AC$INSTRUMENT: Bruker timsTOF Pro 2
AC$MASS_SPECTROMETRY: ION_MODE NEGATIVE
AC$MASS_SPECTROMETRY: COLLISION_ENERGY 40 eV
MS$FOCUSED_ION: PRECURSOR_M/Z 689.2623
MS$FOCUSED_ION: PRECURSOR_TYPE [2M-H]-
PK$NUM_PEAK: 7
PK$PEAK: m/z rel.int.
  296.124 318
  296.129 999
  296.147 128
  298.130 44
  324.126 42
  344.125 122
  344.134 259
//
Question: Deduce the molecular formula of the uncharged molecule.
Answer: C17H19F4NO2
